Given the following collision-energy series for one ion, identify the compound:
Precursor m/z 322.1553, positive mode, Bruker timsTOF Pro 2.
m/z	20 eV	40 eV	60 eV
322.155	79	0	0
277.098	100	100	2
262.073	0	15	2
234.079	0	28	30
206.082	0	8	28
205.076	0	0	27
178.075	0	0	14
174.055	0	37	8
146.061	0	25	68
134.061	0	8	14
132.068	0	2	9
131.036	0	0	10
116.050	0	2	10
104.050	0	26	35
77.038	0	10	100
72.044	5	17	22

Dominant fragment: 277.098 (C17H13N2O2+) at low energy, 77.038 (C6H5+) at high energy.
{"adduct": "[M+H]+", "fragments": "277.098 C17H13N2O2+; 262.073 C16H10N2O2+; 234.079 C15H10N2O+; 205.076 C14H9N2+; 77.038 C6H5+; 72.044 C3H6NO+", "formula": "C19H19N3O2", "smiles": "COc1ccc(-c2nn(-c3ccccc3)cc2C(=O)N(C)C)cc1", "name": "3-(4-methoxyphenyl)-N,N-dimethyl-1-phenyl-1H-pyrazole-4-carboxamide"}
